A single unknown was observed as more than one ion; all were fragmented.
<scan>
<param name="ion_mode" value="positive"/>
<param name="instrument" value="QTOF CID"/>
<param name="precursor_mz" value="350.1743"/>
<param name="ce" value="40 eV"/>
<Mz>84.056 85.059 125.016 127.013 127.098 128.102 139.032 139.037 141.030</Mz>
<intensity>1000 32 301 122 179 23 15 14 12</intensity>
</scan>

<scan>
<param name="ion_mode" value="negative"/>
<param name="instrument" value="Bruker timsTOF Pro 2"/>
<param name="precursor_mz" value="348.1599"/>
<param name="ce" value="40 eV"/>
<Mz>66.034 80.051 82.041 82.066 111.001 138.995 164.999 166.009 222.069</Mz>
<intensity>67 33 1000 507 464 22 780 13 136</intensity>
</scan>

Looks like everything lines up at 349.1670 from 350.1743 as [M+H]+, 349.1672 from 348.1599 as [M-H]- neutral.
1. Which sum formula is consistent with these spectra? C17H24ClN5O
2. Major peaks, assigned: from the [M+H]+ precursor, 127.098 C5H11N4+; 125.016 C7H6Cl+; 84.056 C3H6N3+
3. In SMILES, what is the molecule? c1cc(Cl)ccc1C(CC(C)C)NC(=O)N(C)Cc1ncnn1C
